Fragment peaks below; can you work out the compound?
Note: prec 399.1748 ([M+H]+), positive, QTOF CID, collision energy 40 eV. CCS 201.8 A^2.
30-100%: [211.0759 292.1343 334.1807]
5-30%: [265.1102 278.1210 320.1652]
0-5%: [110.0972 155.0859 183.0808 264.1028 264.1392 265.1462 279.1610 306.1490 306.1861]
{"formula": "C22H26N2O3S", "groups": "amide; benzene ring; pyrrolidine", "smiles": "Cc1cc(Oc2ccccc2)ccc1C(=O)N1CCCC12CCCS(=N)(=O)C2", "name": "7-imino-1-(2-methyl-4-phenoxybenzoyl)-7lambda6-thia-1-azaspiro[4.5]decan-7-one"}
